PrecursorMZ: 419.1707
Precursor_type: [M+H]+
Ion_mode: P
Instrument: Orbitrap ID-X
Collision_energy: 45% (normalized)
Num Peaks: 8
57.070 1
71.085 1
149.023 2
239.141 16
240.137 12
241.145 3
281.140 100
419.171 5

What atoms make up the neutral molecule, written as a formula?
C23H22N4O4
Write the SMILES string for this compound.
O=C(COc1ccc2c(c1)OCO2)Nc1ccc(-c2ccc(N3CCCC3)nn2)cc1
